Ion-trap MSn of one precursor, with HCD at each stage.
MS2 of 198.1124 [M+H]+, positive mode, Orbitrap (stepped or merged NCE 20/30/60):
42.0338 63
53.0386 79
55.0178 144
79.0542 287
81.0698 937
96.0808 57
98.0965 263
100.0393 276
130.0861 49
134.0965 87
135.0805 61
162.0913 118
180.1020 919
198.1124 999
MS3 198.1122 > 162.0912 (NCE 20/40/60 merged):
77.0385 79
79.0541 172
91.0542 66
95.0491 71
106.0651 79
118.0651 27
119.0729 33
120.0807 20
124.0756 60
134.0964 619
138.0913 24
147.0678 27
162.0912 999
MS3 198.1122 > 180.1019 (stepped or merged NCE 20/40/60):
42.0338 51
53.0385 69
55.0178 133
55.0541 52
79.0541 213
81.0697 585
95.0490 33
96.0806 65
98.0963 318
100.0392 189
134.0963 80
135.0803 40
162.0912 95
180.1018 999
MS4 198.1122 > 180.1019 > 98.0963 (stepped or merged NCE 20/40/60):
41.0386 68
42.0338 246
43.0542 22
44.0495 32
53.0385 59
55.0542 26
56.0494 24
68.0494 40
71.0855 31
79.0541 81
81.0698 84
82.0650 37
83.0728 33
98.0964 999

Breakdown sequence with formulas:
C10H16NO3+ -(H4O2)-> C10H12NO+
C10H16NO3+ -(H2O)-> C10H14NO2+ -(C4H2O2)-> C6H12N+
Anyone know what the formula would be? C10H15NO3
Molecular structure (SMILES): C(CC(=O)O)c1ncc(C(C)(C)C)o1
